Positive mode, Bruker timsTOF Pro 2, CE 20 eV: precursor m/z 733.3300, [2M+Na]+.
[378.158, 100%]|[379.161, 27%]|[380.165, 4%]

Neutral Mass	355.1696
Formula	C20H22FN3O2
Fragments	378.158 C20H22FN3NaO2+
